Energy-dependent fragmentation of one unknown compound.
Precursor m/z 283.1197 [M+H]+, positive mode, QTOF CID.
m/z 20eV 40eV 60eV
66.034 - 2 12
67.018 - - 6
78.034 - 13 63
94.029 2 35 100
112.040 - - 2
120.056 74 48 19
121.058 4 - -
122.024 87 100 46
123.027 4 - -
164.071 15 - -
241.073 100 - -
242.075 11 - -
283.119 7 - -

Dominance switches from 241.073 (C12H9N4O2+) to 94.029 (C5H4NO+) across the collision energy range.
Question: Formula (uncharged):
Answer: C15H14N4O2
Question: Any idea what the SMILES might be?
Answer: CC(C)Oc1ncccc1-c1nc(-c2ccccn2)no1
